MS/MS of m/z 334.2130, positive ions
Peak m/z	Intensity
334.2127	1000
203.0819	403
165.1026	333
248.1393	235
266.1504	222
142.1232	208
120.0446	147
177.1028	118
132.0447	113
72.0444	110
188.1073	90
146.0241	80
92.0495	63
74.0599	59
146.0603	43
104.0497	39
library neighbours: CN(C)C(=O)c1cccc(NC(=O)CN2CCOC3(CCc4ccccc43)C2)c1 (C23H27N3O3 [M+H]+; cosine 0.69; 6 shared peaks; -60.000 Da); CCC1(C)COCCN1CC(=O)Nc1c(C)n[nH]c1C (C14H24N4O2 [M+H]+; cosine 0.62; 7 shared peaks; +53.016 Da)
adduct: [M+H]+
candidate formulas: C18H27N3O3 (+1.4 ppm), C16H29F2N3S (+2.1 ppm), C17H32ClNO3 (-4.0 ppm), C11H24FN9O2 (+6.1 ppm), C14H23N9O (+9.5 ppm); 17 CHNOPSFCl formulas within 10 ppm
formula: C18H27N3O3
rdbe: 7
smiles: CCC1(C)COCCN1CC(=O)Nc1cccc(C(=O)N(C)C)c1
instrument: Bruker timsTOF Pro 2
collision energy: 20/40/60 eV combined
ccs: 182.1
